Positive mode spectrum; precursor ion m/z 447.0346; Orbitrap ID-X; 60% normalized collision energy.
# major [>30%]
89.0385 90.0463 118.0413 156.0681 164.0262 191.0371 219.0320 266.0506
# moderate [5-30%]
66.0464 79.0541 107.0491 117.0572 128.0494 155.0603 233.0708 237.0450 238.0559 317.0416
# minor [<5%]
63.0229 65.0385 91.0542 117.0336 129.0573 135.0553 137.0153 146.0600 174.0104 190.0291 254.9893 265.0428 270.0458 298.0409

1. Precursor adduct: [M+H]+
2. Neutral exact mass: 446.0274
3. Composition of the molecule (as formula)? C19H15ClN4O3S2
4. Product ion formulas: 219.0320 C11H8ClN2O+, 191.0371 C10H8ClN2+, 155.0603 C10H7N2+, 90.0463 C7H6+, 89.0385 C7H5+
5. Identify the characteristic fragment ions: 91.0542 = benzyl/tropylium
6. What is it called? 3-[(4-chloro-1H-pyrazol-1-yl)methyl]-N-[6-(methylsulfonyl)-1,3-benzothiazol-2-yl]benzamide
7. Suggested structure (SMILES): CS(=O)(=O)c1ccc2nc(NC(=O)c3cccc(Cn4cc(Cl)cn4)c3)sc2c1
